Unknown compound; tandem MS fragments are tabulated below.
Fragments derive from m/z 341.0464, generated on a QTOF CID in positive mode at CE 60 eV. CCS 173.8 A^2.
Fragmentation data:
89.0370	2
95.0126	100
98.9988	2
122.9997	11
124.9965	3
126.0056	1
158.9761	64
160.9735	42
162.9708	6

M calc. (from [M+H]+): 341.0464 - 1.0073 = 340.0391 Da
Of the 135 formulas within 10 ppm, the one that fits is C15H14Cl2N2O3 (+2.9 ppm, RDBE 9).
With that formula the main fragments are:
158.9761 C7H5Cl2+, loss of C8H10N2O3
122.9997 C7H4Cl+, loss of C8H11ClN2O3
95.0126 C5H3O2+, loss of C10H12Cl2N2O
Portions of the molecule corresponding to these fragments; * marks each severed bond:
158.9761 *Cc1ccc(Cl)cc1Cl
95.0126 *C(=O)c1ccco1
The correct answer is N-[(2,4-dichlorophenyl)methyl]-2-[(furan-2-yl)formamido]-N-methylacetamide, C15H14Cl2N2O3, SMILES CN(Cc1ccc(Cl)cc1Cl)C(=O)CNC(=O)c1ccco1.
